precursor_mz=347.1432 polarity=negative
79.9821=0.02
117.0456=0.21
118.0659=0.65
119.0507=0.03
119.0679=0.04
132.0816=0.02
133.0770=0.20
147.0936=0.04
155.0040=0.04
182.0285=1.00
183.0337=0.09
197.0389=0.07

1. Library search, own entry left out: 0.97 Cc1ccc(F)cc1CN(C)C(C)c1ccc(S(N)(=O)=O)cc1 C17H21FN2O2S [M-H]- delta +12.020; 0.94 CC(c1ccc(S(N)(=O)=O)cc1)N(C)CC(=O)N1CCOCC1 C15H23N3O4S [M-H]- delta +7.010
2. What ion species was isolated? [M-H]-
3. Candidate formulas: C18H24N2O3S (-0.8 ppm), C20H25ClO3 (+3.6 ppm), C13H19F3N6O2 (-4.8 ppm), C15H22F6O2 (-5.5 ppm), C10H25FN4O6S (+7.4 ppm); 65 CHNOPSFCl formulas within 10 ppm
4. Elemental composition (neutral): C18H24N2O3S
5. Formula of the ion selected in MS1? C18H23N2O3S-
6. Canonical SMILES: COc1cc(CN(C)C(C)c2ccc(S(N)(=O)=O)cc2)ccc1C
7. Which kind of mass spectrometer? Bruker timsTOF Pro 2
8. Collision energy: 60 eV
9. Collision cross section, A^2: 188.9
